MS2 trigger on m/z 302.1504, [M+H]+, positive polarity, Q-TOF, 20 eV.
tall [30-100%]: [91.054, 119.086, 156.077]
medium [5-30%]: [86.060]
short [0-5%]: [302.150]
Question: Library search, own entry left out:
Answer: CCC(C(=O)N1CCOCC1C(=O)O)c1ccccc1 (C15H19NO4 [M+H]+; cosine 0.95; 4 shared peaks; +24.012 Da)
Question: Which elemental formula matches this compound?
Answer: C16H19N3O3
Question: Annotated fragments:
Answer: 156.077 C6H10N3O2+, 119.086 C9H11+, 91.054 C7H7+, 86.060 C4H8NO+
Question: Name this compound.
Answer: 1-[3-(1,2,4-oxadiazol-3-yl)morpholin-4-yl]-2-phenylbutan-1-one
Question: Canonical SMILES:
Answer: CCC(C(=O)N1CCOCC1c1ncon1)c1ccccc1
